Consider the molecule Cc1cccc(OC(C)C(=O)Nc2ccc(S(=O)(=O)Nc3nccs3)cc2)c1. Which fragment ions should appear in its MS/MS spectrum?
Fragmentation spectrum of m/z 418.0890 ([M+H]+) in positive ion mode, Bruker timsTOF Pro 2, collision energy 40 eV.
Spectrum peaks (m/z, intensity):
strong (>30%): 119.073 [C8H9N+] 135.081 [C9H11O+] 146.061 [C9H8NO+] 147.068 [C9H9NO+] 226.124 [C15H16NO+]
medium (5-30%): 91.054 [C7H7+] 100.009 [C3H4N2S+] 101.017 [C3H5N2S+] 107.050 [C7H7O+] 108.045 116.050 [C8H6N+] 117.058 [C8H7N+] 118.066 [C8H8N+] 208.112 [C15H14N+] 209.097 211.100
CCS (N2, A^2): 210.6
